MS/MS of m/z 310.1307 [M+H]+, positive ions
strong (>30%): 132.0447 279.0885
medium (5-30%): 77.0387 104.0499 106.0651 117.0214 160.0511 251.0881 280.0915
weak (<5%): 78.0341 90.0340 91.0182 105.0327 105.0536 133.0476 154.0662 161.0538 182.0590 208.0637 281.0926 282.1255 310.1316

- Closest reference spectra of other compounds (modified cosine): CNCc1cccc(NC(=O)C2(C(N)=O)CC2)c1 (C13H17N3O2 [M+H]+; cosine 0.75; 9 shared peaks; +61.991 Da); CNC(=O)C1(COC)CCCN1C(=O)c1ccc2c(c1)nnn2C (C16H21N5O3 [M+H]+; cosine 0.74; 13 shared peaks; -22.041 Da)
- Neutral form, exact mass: 309.1226
- Which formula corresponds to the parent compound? C16H15N5O2
- Which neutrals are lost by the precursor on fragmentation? CH5N (methylamine) to 279.0885
- SMILES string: CNC(=O)c1cccc(NC(=O)c2ccc3c(c2)nnn3C)c1
- MS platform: Bruker timsTOF Pro 2
- CE: stepped 20/40/60 eV
- CCS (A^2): 169.0
